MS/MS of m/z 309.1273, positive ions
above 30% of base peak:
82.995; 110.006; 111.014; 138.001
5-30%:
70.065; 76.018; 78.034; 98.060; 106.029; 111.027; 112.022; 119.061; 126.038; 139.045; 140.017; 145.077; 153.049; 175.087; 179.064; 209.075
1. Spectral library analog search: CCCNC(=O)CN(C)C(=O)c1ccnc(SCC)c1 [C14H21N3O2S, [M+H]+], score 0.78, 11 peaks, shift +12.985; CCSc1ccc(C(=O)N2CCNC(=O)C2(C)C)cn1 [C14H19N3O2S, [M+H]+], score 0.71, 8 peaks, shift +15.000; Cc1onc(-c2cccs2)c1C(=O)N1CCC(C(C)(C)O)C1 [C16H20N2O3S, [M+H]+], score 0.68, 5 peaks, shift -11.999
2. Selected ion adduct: [M+H]+
3. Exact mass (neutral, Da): 308.1195
4. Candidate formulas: C15H20N2O3S (+1.8 ppm), C12H19ClF2N4O (-4.9 ppm), C10H20F4N2O2S (+6.0 ppm), C17H18F2O3 (-7.7 ppm), C15H17FN2O4 (+9.0 ppm); 42 CHNOPSFCl formulas within 10 ppm
5. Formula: C15H20N2O3S
6. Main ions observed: 139.045 C7H9NS+; 138.001 C6H4NOS+; 112.022 C5H6NS+; 111.014 C5H5NS+; 110.006 C5H4NS+
7. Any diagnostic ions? 70.065 = pyrrolinium (proline/pyrrolidine immonium)
8. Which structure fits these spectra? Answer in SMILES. CCOC(=O)C1CCCN1C(=O)c1ccnc(SCC)c1
9. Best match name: ethyl (2R)-1-[2-(ethylsulfanyl)pyridine-4-carbonyl]pyrrolidine-2-carboxylate
10. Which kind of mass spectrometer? Bruker timsTOF Pro 2
11. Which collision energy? 60 eV
12. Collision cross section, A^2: 174.0
